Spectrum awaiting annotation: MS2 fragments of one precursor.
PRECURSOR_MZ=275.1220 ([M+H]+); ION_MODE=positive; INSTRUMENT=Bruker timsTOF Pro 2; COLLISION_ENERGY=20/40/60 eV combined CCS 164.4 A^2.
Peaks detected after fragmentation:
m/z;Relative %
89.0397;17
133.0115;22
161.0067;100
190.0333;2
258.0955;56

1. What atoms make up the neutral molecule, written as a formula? C15H18N2OS
2. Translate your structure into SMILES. CC1(N)CCN(C(=O)c2csc3ccccc23)CC1
